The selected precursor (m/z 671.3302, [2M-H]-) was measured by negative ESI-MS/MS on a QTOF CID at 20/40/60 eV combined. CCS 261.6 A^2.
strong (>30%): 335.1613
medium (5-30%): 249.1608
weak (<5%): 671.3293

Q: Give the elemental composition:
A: C17H24N2O5
Q: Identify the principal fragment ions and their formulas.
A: 335.1613 C17H23N2O5-, 249.1608 C14H21N2O2-
Q: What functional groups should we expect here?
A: carboxylic acid, amide, piperidine
Q: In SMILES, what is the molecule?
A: O=C(O)c1cc(C2CCN(C(=O)CCC3CCCCO3)CC2)no1
Q: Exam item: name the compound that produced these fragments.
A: 3-{1-[3-(oxan-2-yl)propanoyl]piperidin-4-yl}-1,2-oxazole-5-carboxylic acid
